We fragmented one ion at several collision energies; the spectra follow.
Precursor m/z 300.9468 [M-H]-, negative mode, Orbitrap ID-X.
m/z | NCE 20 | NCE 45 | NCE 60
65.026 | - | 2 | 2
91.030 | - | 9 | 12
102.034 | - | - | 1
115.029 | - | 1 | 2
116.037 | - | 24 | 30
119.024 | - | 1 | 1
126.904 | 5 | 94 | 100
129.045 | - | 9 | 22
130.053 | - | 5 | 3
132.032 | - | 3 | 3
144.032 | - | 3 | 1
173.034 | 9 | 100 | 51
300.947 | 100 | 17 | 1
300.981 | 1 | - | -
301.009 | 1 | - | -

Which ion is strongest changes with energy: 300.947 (C9H6IN2O2-) at the low end, 126.904 (I-) at the high end.
1. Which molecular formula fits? C9H7IN2O2
2. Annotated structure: COC(=O)c1cc2[nH]ncc2cc1I
